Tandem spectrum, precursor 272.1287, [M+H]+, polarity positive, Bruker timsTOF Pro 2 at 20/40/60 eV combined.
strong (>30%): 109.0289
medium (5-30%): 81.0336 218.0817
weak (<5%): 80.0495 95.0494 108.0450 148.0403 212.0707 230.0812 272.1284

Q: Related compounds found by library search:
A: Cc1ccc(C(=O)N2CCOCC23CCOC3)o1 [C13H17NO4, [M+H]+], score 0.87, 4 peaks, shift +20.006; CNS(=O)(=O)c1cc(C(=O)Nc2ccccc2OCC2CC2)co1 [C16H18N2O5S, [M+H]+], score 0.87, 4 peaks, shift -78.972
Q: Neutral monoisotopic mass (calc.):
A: 271.1208
Q: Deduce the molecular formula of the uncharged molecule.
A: C16H17NO3
Q: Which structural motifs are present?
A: amide, benzene ring, furan
Q: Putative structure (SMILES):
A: C(=O)(Nc1ccccc1OCC1CC1)c1coc(C)c1
